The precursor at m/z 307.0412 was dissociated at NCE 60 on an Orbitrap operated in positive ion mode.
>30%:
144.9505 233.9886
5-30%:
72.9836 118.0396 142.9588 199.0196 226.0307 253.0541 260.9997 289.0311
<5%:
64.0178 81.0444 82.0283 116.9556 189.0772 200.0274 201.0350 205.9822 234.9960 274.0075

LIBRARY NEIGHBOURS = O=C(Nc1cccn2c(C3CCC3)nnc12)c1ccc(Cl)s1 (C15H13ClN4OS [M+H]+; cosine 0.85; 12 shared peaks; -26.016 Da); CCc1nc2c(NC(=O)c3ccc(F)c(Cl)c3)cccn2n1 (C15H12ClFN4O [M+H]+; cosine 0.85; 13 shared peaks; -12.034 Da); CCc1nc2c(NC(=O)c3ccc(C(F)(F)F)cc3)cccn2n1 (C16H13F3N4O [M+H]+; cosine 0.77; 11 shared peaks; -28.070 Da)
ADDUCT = [M+H]+
FORMULA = C13H11ClN4OS
PRECURSOR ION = C13H12ClN4OS+
SMILES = CCc1nc2c(NC(=O)c3ccc(Cl)s3)cccn2n1
NAME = 5-CHLORO-N-{2-ETHYL-[1,2,4]TRIAZOLO[1,5-A]PYRIDIN-8-YL}THIOPHENE-2-CARBOXAMIDE
